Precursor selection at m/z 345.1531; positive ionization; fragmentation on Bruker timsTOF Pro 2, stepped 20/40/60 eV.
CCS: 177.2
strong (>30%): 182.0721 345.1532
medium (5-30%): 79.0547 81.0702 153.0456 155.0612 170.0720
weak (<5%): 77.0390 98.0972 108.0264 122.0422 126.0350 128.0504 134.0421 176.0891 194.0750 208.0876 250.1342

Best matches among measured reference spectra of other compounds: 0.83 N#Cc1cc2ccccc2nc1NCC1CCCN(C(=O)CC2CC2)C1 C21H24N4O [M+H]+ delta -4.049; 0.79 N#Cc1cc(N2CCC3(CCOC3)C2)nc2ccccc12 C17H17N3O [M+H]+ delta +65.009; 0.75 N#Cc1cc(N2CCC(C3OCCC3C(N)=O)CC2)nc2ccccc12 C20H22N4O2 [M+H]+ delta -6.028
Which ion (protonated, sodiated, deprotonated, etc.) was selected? [M+H]+
Monoisotopic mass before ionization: 344.1449
Formula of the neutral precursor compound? C18H18F2N4O
Determine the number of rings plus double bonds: 11
Compound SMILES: CC1CC(CNc2nc3ccccc3cc2C#N)CN1C(=O)C(F)F
